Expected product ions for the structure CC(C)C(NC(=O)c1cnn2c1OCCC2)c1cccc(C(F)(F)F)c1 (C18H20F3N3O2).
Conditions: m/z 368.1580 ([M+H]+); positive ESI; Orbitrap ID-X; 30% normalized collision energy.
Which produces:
#mz, RA
111.019, 3
140.045, 6
151.050, 26
159.042, 48
168.077, 100
173.057, 5
201.089, 18
368.159, 7
